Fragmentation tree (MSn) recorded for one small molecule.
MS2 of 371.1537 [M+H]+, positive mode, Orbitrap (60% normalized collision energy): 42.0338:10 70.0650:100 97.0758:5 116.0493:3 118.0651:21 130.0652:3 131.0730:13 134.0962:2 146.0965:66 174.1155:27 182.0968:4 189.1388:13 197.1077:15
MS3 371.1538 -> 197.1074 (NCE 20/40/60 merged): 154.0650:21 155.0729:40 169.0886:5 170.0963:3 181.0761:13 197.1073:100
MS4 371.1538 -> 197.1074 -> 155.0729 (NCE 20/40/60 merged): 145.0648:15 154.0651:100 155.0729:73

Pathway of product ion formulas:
C19H23N4O2S+ -(C6H10N2O2S)-> C13H13N2+ -(C2H4N)-> C11H9N+
Formula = C19H22N4O2S
Smiles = Cc1ccccc1N1CCN(CC2=NS(=O)(=O)c3ccccc3N2)CC1
